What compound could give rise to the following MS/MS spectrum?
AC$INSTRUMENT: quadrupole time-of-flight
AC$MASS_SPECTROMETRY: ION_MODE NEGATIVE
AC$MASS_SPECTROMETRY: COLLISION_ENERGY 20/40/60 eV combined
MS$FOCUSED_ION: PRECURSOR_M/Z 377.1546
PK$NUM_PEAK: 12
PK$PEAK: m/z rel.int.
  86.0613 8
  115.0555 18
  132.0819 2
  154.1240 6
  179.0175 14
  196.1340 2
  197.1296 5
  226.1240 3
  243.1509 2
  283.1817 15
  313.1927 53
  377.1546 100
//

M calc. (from [M-H]-): 377.1546 + 1.0073 = 378.1619 Da
Filtering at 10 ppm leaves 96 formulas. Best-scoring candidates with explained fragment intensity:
C12H26N8O2S2 -0.4 ppm, 83%
C10H28FN6O4PS +1.2 ppm, 73%
C19H26N2O4S +1.4 ppm, 99%
Top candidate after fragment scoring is C19H26N2O4S at +1.4 ppm with RDBE 8.
Fragment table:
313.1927 C19H25N2O2-, loss of sulfur dioxide (O2S)
283.1817 C18H23N2O-, loss of CH2O3S
179.0175 C9H7O2S-, loss of C10H18N2O2
115.0555 C9H7-, loss of C10H18N2O4S
86.0613 C4H8NO-, loss of C15H17NO3S
Annotated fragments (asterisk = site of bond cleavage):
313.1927 *Cc1ccccc1C(C*)NC(=O)C1CCN(C(=O)C(C)C)CC1
179.0175 *C1CS(=O)(=O)Cc2ccccc21
86.0613 *N(*)C(=O)C(C)C
It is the C19H26N2O4S compound drawn as CC(C)C(=O)N1CCC(C(=O)NC2CS(=O)(=O)Cc3ccccc32)CC1.
Stereo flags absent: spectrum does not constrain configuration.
